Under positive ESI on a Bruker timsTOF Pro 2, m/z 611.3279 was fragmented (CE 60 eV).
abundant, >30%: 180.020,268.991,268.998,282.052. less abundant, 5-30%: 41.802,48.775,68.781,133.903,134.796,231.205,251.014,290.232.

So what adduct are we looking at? [2M+Na]+. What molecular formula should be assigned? C14H22N4O3. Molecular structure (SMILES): CNC(=O)C1(COC)CCCN1C(=O)Cc1cc(C)[nH]n1.
